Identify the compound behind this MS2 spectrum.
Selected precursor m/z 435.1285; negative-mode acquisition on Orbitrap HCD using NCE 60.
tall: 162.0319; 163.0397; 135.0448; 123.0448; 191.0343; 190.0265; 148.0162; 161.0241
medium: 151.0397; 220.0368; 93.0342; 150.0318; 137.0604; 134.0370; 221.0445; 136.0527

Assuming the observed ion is [M-H]-, M is 435.1285 + 1.0073 = 436.1358 Da.
Mass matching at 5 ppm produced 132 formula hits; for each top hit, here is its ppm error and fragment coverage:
C15H25N4O9P -0.3 ppm, 100%
C18H16N10O4 +0.4 ppm, 100%
C21H24O10 -2.7 ppm, 100%
Rather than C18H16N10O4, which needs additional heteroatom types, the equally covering C21H24O10 is selected (-2.7 ppm, RDBE 10).
Formulas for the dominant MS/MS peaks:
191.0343 C10H7O4-, loss of C11H16O6
190.0265 C10H6O4-, loss of C11H17O6
163.0397 C9H7O3-, loss of C12H16O7
162.0319 C9H6O3-, loss of C12H17O7
161.0241 C9H5O3-, loss of C12H18O7
151.0397 C8H7O3-, loss of C13H16O7
148.0162 C8H4O3-, loss of C13H19O7
135.0448 C8H7O2-, loss of C13H16O8
123.0448 C7H7O2-, loss of C14H16O8
Spectrum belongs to Coatlin A (C21H24O10); structure given as O=C(c1ccc(O)c(C2OC(CO)C(O)C(O)C2O)c1O)C(O)Cc1ccc(O)cc1.
From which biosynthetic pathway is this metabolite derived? Shikimates and Phenylpropanoids > Flavonoids
